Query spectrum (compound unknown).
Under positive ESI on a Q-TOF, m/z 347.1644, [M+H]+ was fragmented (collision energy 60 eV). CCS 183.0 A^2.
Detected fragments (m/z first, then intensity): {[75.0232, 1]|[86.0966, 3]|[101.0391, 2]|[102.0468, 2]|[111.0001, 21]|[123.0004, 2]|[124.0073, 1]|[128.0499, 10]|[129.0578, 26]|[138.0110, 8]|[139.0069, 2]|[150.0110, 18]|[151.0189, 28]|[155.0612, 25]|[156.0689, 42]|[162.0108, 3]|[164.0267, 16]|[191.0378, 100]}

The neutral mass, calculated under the [M+H]+ assumption, is 347.1644 - 1.0073 = 346.1571 Da.
The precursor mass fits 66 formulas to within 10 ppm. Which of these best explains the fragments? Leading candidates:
C14H24FN4O3P +0.3 ppm, 55%
C13H20F2N6O3 +1.8 ppm, 65%
C18H23ClN4O +3.1 ppm, 99%
C17H23N4O2P +3.6 ppm, 98%
C14H27N4O2PS -6.1 ppm, 54%
Top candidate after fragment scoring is C18H23ClN4O at +3.1 ppm with RDBE 9.
Interpretation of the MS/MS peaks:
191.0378 C10H8ClN2+, loss of C8H16N2O
156.0689 C10H8N2+, loss of C8H16ClN2O
155.0612 C10H7N2+, loss of C8H17ClN2O
128.0499 C9H6N+, loss of C9H18ClN3O
111.0001 C6H4Cl+, loss of C12H20N4O
86.0966 C5H12N+, loss of C13H12ClN3O
Likely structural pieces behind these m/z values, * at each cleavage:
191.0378 *Cc1ccn(-c2ccc(Cl)cc2)n1
156.0689 *Cc1ccn(-c2ccc(*)cc2)n1
155.0612 *Cc1ccn(-c2ccc(*)cc2)n1
111.0001 *c1ccc(Cl)cc1
In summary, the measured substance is CCCN1CCCN(Cc2ccn(-c3ccc(Cl)cc3)n2)CC1=O, of composition C18H23ClN4O.
